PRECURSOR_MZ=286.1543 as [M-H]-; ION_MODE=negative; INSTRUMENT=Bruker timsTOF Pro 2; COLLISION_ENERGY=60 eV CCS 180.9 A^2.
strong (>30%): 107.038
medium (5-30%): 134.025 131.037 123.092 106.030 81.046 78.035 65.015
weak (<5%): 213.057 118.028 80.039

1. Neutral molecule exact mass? 287.1634
2. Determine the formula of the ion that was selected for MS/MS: C16H20N3O2-
3. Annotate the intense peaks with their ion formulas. 134.025 C7H4NO2-, 131.037 C8H5NO-, 123.092 C7H11N2-, 107.038 C6H5NO-, 106.030 C6H4NO-, 81.046 C4H5N2-, 78.035 C5H4N-, 65.015 C3HN2-
4. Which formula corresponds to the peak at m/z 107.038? C6H5NO-
5. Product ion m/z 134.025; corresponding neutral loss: C9H16N2
6. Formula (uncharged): C16H21N3O2
7. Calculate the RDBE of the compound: 8
8. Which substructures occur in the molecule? amide, benzene ring, pyrazole
9. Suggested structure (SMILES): [nH]1nc(CC(C)C)cc1C(=O)Nc1ccc(OCC)cc1
10. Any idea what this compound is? N-(4-ethoxyphenyl)-3-(2-methylpropyl)-1H-pyrazole-5-carboxamide
